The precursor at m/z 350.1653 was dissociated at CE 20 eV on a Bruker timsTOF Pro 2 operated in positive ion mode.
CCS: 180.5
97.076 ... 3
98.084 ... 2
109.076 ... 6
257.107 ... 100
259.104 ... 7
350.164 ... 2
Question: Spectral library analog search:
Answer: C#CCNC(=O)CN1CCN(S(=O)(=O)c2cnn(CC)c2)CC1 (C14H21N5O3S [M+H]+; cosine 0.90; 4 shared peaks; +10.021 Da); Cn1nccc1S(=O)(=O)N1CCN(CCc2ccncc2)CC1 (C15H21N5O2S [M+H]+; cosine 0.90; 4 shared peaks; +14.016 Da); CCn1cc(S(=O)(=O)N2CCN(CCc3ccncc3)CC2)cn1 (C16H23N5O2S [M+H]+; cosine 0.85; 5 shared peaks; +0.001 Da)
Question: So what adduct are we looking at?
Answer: [M+H]+
Question: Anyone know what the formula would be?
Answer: C16H23N5O2S
Question: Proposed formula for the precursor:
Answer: C16H24N5O2S+
Question: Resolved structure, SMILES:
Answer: Cc1nc(S(=O)(=O)N2CCN(CCc3ccncc3)CC2)cn1C
Question: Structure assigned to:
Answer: 1-[(1,2-dimethyl-1H-imidazol-4-yl)sulfonyl]-4-[2-(pyridin-4-yl)ethyl]piperazine
